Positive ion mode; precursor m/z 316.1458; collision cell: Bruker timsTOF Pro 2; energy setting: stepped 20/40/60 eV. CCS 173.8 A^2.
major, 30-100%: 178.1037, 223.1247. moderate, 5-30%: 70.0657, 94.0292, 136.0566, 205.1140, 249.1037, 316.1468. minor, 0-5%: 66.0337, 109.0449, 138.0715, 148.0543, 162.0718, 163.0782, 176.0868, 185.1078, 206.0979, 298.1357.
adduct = [M+H]+
candidate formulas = C11H26ClN3O3S (+0.6 ppm), C17H18FN3O2 (+0.7 ppm), C11H20F3N3O4 (-6.6 ppm), C13H14FN9 (+9.2 ppm); 34 CHNOPSFCl formulas within 10 ppm
formula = C17H18FN3O2
precursor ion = C17H19FN3O2+
rdbe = 10
smiles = Cc1ccc(F)c(N2CCCC(NC(=O)c3ccc[nH]3)C2=O)c1
